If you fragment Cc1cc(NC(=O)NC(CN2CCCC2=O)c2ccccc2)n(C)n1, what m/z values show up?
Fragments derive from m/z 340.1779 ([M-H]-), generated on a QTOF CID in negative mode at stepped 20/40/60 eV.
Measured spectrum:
84.0449 16.2 (C4H6NO-)
95.0488 25.5 (C6H7O-)
108.0561 2.0 (C5H6N3-)
110.0724 100.0 (C5H8N3-)
118.0663 6.8 (C8H8N-)
255.1255 20.8 (C14H15N4O-)
340.1785 2.1 (C18H22N5O2-)
Ion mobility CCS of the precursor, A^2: 188.0
